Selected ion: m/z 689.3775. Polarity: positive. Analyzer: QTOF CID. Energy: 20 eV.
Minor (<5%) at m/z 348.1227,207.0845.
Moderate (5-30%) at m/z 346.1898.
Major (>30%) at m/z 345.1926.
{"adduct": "[2M+H]+", "neutral_mass": "344.1848", "formula": "C18H24N4O3", "fragments": "345.1926 C18H25N4O3+"}
